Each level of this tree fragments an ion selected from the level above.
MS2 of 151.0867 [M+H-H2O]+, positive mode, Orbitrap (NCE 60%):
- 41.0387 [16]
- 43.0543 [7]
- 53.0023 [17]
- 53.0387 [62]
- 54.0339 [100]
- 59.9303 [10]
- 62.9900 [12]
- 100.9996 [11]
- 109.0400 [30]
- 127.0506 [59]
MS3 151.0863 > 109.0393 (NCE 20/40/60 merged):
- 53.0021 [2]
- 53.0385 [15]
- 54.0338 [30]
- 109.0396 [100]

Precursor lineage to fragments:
C8H11N2O+ -(C3H6)-> C5H5N2O+
FORMULA: C8H12N2O2
SMILES: CC(C)n1nc(C(=O)O)cc1C
